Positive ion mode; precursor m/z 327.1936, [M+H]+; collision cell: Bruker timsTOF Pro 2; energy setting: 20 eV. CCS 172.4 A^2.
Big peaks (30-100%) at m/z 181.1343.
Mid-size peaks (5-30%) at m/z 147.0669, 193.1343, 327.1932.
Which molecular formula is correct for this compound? C17H22N6O
SMILES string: CCn1nccc1C1OCCCC1CNc1nc(C)cc(C#N)n1
